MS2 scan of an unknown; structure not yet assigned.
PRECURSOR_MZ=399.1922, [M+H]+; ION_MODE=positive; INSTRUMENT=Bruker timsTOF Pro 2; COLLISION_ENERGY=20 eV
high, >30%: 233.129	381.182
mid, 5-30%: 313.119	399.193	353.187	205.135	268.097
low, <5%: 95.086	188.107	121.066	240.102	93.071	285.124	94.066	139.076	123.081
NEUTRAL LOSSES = H2O (water) to 381.182; CH2O2 (formic acid (or H2O + CO)) to 353.187
FORMULA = C22H26N2O5
SMILES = CCC1(c2ccc(NC(=O)C3(C(=O)O)CC4(CCC4)C3)cc2)CCC(=O)NC1=O
